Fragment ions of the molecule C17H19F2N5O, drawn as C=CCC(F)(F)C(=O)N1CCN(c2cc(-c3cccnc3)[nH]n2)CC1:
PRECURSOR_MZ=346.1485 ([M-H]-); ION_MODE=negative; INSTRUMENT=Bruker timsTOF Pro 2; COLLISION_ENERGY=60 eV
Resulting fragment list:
+++ [>30%]: m/z 185.083 [C10H9N4-]
++ [5-30%]: m/z 144.056 [C8H6N3-]; 159.067 [C8H7N4-]; 169.051 [C9H5N4-]; 183.066 [C10H7N4-]
+ [<5%]: m/z 103.030 [C6H3N2-]; 116.050; 141.046; 155.061; 158.060; 185.046
